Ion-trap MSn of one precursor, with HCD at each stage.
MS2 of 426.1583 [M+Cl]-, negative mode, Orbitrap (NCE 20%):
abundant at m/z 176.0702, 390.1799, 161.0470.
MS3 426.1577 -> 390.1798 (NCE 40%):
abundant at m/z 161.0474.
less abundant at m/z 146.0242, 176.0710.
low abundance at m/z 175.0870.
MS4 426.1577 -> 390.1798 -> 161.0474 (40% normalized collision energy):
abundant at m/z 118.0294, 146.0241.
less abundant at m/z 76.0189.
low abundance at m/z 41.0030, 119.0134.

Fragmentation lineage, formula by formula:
C23H25ClN3O3- -(ClH)-> C23H24N3O3-
{"formula": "C23H25N3O3", "smiles": "CCC1=Nc2ccccc2N=C(NC(=O)C2CC2)C1c1ccc(OC)c(OC)c1"}
